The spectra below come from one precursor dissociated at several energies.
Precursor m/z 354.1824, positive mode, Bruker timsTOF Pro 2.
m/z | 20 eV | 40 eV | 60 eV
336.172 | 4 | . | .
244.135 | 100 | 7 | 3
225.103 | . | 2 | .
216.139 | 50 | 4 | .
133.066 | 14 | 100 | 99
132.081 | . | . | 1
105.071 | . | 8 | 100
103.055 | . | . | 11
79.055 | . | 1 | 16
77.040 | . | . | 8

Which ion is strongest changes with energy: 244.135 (C15H18NO2+) at the low end, 105.071 (C8H9+) at the high end.
{"adduct": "[M+H]+", "fragments": "244.135 C15H18NO2+, 216.139 C14H18NO+, 133.066 C9H9O+, 105.071 C8H9+, 103.055 C8H7+, 79.055 C6H7+", "formula": "C20H23N3O3", "smiles": "Cc1cc(C)cc(C(=O)N2CCCCC2C(=O)Nc2ncccc2O)c1", "name": "1-(3,5-dimethylbenzoyl)-N-(3-hydroxypyridin-2-yl)piperidine-2-carboxamide"}
